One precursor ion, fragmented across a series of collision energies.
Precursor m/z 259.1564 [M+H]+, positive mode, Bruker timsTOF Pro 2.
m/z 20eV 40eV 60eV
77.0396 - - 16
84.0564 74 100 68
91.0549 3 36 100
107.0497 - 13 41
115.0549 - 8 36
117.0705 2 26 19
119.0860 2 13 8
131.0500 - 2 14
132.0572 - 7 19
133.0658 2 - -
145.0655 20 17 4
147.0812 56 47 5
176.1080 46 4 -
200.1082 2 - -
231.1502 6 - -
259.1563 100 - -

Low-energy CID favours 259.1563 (C14H19N4O+), whereas high-energy CID favours 91.0549 (C7H7+).
Q: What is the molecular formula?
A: C14H18N4O
Q: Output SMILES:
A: Cn1nncc1CNCC1CCOc2ccccc21
